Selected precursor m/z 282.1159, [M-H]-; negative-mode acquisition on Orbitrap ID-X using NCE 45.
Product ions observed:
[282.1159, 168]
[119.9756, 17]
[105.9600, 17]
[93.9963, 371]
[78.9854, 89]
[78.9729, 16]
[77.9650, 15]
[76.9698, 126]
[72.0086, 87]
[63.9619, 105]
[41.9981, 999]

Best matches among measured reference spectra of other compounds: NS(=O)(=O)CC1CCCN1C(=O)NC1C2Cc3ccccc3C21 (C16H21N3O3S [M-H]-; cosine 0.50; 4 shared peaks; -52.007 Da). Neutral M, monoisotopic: 283.1242. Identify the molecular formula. C14H21NO3S. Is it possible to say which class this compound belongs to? Prenol lipids / Monoterpenoids. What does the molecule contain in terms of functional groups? amide, sulfonamide, benzene ring. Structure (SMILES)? CC(C)Cc1ccc(C(C)C(=O)NS(C)(=O)=O)cc1. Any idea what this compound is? reparixin.
